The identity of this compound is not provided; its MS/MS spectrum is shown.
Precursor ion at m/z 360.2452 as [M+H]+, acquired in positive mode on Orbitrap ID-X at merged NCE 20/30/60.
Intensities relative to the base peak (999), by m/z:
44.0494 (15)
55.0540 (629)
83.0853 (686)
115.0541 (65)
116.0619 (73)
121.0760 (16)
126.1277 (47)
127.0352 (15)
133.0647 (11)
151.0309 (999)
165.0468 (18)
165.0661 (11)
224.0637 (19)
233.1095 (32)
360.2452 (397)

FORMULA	C23H34ClN
GROUPS	tertiary amine; benzene ring; aryl chloride
SMILES	CCN(CC=Cc1ccc(C2CCCCC2)c(Cl)c1)C1CCCCC1
